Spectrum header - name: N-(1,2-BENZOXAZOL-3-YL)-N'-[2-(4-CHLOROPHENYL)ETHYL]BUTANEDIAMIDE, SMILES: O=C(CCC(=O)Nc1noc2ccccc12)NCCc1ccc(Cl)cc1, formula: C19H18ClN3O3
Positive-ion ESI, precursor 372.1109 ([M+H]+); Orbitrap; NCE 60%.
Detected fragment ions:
abundant (over 30%): 103.054 [C8H7+],139.030 [C8H8Cl+]. less abundant (5 to 30%): 135.055 [C7H7N2O+]. low abundance (up to 5%): 147.044.
